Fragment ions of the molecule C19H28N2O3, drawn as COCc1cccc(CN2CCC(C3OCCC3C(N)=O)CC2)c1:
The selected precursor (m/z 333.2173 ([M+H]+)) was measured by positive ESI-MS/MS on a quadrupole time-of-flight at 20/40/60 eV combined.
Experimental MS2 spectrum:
105.070 100
333.219 90
77.039 20
79.056 14
152.107 9
136.086 8
106.063 7
315.169 6
135.080 6
135.102 6
103.055 5
181.102 5
